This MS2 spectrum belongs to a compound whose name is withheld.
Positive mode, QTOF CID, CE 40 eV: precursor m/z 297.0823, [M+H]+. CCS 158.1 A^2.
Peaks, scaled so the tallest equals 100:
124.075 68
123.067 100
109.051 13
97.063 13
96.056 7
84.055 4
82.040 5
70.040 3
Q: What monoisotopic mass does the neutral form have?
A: 296.0743
Q: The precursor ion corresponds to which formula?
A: C12H14FN4O2S+
Q: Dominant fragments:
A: 123.067 C5H7N4+; 109.051 C4H5N4+; 96.056 C4H6N3+; 84.055 C3H6N3+; 82.040 C3H4N3+
Q: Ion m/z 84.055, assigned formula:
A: C3H6N3+
Q: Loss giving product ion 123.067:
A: C7H7FO2S
Q: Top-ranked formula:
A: C12H13FN4O2S
Q: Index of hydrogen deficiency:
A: 8
Q: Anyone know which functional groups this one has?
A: aniline nitrogen, sulfonamide, benzene ring, aryl fluoride
Q: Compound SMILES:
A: Cc1ccc(F)cc1S(=O)(=O)N1CCCn2ncnc21
Q: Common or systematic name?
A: 4-(5-fluoro-2-methylbenzenesulfonyl)-4H,5H,6H,7H-[1,2,4]triazolo[1,5-a]pyrimidine
